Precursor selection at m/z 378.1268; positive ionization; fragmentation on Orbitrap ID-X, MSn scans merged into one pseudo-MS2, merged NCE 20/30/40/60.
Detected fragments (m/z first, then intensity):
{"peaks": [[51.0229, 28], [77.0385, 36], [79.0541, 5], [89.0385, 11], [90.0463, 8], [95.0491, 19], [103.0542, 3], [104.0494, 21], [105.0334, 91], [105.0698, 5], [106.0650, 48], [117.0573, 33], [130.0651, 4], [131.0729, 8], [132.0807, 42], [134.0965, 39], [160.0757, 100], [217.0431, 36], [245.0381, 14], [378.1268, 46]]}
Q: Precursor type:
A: [M+H]+
Q: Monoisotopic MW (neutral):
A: 377.1198
Q: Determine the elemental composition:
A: C21H19N3O2S
Q: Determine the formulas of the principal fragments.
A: 160.0757 C10H10NO+, 106.0650 C7H8N+, 105.0334 C7H5O+
Q: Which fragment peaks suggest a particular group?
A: 105.0334 = benzoyl; 77.0385 = phenyl
Q: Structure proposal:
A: O=C(Nc1nc(CC(=O)N2CCCc3ccccc32)cs1)c1ccccc1
